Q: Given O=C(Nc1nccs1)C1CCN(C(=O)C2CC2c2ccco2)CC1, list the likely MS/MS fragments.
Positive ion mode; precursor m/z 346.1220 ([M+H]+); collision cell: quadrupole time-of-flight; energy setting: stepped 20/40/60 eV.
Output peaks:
346.1225 999
246.1129 198
238.0655 45
235.0539 20
218.1184 57
212.0856 429
210.0702 60
135.0445 922
112.0762 818
107.0496 572
101.0173 506
94.0659 39
84.0814 155
81.0343 27
79.0548 586
77.0392 583
Ion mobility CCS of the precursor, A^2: 175.3
